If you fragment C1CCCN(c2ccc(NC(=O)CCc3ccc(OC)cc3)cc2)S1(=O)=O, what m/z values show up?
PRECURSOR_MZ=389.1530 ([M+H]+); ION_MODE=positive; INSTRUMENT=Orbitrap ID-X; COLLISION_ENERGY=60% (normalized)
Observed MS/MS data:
strong (>30%): 121.064
medium (5-30%): 134.083 108.068
weak (<5%): 133.076 91.054 227.084
